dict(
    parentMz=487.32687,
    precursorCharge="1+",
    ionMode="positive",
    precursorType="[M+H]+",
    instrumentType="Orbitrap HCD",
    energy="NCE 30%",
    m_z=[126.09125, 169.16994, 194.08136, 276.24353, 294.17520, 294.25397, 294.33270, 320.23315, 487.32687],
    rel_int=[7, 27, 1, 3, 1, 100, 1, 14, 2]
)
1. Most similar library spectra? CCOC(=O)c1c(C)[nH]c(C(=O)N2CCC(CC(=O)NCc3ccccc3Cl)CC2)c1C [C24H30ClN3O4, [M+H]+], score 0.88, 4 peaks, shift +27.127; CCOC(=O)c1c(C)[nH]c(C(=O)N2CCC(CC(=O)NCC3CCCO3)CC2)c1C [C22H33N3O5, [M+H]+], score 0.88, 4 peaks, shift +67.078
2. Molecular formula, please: C27H42N4O4
3. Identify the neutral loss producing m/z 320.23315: C9H13NO2
4. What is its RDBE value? 9
5. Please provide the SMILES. CCOC(=O)c1c(C)[nH]c(C(=O)N2CCC(CC(=O)N3CCN(C4CCCCC4)CC3)CC2)c1C
